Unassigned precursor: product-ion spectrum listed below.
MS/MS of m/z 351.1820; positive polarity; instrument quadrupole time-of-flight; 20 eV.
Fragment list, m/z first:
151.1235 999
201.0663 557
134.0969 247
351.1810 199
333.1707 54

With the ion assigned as [M+H]+, the free molecule has mass 351.1820 - 1.0073 = 350.1747.
Mass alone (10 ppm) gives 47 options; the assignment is C20H22N4O2, error +1.3 ppm, RDBE 12.
Which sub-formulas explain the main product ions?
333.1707 C20H21N4O+, loss of water (H2O)
201.0663 C11H9N2O2+, loss of C9H14N2
151.1235 C9H15N2+, loss of C11H8N2O2
134.0969 C9H12N+, loss of C11H11N3O2
Rough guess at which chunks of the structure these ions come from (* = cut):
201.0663 *C(=O)CCc1nc2ccccc2c(=O)[nH]1
151.1235 *NC(CCC)c1ccccn1
134.0969 *C(CCC)c1ccccn1
ID: CCCC(NC(=O)CCc1nc2ccccc2c(=O)[nH]1)c1ccccn1  FORMULA: C20H22N4O2
Remember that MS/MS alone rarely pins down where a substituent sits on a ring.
